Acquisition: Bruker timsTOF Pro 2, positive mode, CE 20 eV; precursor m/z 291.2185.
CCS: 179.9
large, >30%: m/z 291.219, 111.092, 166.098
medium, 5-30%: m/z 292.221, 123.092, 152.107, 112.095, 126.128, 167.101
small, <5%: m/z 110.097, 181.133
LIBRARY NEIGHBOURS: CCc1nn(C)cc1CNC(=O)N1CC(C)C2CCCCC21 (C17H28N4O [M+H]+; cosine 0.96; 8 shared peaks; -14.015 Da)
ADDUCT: [M+H]+
CANDIDATE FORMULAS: C16H26N4O (+1.9 ppm), C16H34S2 (+3.6 ppm), C14H31N2O2P (-3.8 ppm); 8 CHNOPSFCl formulas within 10 ppm
FORMULA: C16H26N4O
GROUPS: urea; piperidine; pyrazole
SMILES: C(=O)(NCc1cn(C)nc1CC)N1CCCC(C2CC2)C1
